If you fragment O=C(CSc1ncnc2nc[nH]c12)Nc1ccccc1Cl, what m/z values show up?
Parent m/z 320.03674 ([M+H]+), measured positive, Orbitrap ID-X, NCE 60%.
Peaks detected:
peaks = [
    (111.00086, 5),
    (119.03500, 11, "C5H3N4+"),
    (121.05067, 3, "C5H5N4+"),
    (125.00398, 4),
    (134.05850, 6),
    (137.04565, 4),
    (138.01193, 9),
    (165.02293, 100, "C6H5N4S+")
]
